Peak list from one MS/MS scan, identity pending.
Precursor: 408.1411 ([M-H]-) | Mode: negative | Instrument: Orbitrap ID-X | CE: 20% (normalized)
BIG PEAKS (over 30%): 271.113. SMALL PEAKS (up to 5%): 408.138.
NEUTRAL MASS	409.1489
FORMULA	C24H21F2NO3
RDBE	14
SMILES	O=C1C(CCC(O)c2ccc(F)cc2)C(c2ccc(O)cc2)N1c1ccc(F)cc1
NAME	Ezetimibe
